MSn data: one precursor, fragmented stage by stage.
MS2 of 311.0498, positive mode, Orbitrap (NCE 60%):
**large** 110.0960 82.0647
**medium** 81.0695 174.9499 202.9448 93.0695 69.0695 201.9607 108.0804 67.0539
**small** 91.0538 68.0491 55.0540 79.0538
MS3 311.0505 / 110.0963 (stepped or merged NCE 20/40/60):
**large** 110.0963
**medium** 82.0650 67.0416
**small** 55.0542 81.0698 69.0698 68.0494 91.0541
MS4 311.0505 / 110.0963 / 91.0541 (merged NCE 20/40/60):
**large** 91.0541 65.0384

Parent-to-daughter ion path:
C12H16BrN4O+, minus C5H4BrN3O gives C7H12N+, minus H5N gives C7H7+
ADDUCT: [M+H]+
FORMULA: C12H15BrN4O
SMILES: C1CC2(NC(=O)c3ncc(Br)cn3)CCCC2N1
